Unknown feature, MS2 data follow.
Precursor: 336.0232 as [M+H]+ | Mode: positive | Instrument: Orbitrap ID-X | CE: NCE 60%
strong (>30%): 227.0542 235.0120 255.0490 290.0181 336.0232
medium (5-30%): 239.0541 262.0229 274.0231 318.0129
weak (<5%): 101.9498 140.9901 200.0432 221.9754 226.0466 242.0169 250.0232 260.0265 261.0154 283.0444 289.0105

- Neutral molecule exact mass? 335.0161
- Give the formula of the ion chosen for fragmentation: C16H9ClF2NO3+
- Composition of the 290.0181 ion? C15H7ClF2NO+
- Based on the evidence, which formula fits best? C16H8ClF2NO3
- Which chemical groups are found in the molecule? carboxylic acid, benzene ring, pyridine, aryl fluoride, aryl chloride
- Please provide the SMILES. c1(-n2cc(C(=O)O)c(=O)c3cc(F)c(Cl)cc32)ccc(F)cc1
